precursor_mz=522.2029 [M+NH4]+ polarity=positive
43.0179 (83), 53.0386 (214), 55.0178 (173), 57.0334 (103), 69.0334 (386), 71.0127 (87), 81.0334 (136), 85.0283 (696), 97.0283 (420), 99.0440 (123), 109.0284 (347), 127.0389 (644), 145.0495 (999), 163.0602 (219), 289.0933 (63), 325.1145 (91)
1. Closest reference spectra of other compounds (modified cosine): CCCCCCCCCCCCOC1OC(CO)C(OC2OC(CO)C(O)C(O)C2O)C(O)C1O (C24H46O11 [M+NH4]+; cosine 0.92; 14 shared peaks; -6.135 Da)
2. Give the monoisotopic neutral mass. 504.1690
3. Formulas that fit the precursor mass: C18H32O16 (+0.1 ppm), C17H31Cl2F5N4O3 (-0.5 ppm), C28H25FN2O6 (-1.2 ppm); 211 CHNOPSFCl formulas within 5 ppm
4. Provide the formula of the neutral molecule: C18H32O16
5. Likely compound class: Organic oxygen compounds > Organooxygen compounds > Carbohydrates and carbohydrate conjugates
6. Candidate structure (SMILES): OCC1OC(OC2C(O)C(CO)OC2(CO)OC2OC(CO)C(O)C(O)C2O)C(O)C(O)C1O
7. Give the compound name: Melezitose
8. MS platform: Orbitrap ID-X, MSn scans merged into one pseudo-MS2
9. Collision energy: stepped or merged NCE 15/20/40/60
